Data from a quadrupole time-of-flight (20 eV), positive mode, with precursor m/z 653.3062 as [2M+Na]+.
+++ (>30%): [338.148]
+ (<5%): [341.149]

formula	C17H21N3O3
fragments	338.148 C17H21N3NaO3+
rdbe	9
